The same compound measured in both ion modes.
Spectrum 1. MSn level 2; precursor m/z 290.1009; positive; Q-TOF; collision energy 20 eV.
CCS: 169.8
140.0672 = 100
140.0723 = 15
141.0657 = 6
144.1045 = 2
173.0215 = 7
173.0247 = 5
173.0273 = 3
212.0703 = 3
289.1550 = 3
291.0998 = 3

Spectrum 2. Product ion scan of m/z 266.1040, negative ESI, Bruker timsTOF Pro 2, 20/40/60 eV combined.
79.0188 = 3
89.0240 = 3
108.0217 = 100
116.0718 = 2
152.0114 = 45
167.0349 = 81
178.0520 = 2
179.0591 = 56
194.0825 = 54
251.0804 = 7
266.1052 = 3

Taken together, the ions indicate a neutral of 267.1117 from 290.1009 as [M+Na]+; 267.1113 from 266.1040 as [M-H]-.
Formula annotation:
C13H17NO5
For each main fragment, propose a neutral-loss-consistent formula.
from the [M+Na]+ precursor, 173.0215 C8H6NaO3+, 140.0672 C5H11NNaO2+
Enter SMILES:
O(C)c1ccc(O)c(C(=O)OC(C)C(=O)NCC)c1
